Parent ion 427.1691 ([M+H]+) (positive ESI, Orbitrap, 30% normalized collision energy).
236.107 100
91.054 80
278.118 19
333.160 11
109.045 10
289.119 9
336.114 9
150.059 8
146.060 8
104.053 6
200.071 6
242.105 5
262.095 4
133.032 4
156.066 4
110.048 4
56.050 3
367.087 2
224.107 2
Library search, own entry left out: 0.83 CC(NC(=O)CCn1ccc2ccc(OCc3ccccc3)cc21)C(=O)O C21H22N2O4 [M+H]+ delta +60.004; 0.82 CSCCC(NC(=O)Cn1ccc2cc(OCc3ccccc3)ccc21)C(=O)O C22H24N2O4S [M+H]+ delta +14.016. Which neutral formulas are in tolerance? C14H25F6N4O2P (-0.3 ppm), C15H25ClF6N4O (-0.7 ppm), C23H26N2O4S (+1.2 ppm), C17H28F2N2O6S (-4.2 ppm); 96 CHNOPSFCl formulas within 5 ppm. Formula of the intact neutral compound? C23H26N2O4S. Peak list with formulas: 336.114 C16H20N2O4S+; 333.160 C21H21N2O2+; 289.119 C15H17N2O4+; 278.118 C18H16NO2+; 236.107 C16H14NO+; 150.059 C5H12NO2S+; 146.060 C9H8NO+; 91.054 C7H7+. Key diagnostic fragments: 91.054 = benzyl/tropylium. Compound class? Amino acids, peptides, and analogues. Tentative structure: CSCCC(NC(=O)CCn1ccc2ccc(OCc3ccccc3)cc21)C(=O)O.
